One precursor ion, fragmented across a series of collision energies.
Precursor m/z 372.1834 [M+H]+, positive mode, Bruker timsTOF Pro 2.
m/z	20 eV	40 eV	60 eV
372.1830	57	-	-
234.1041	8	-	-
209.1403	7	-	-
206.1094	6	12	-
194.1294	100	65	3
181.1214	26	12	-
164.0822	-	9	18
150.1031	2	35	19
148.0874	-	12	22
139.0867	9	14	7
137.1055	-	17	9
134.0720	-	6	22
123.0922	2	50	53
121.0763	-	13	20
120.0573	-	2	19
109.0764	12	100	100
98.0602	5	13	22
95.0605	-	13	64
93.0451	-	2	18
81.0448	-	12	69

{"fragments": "206.1094 C11H13FN3+; 164.0822 C8H10N3O+; 150.1031 C8H12N3+; 148.0874 C8H10N3+; 139.0867 C7H11N2O+; 123.0922 C7H11N2+; 121.0763 C7H9N2+; 109.0764 C6H9N2+", "formula": "C19H22FN5O2", "smiles": "CCn1cc(C2CN(Cc3nc(-c4ccc(F)c(C)c4)no3)CCO2)cn1", "name": "2-(1-ethyl-1H-pyrazol-4-yl)-4-{[3-(4-fluoro-3-methylphenyl)-1,2,4-oxadiazol-5-yl]methyl}morpholine"}
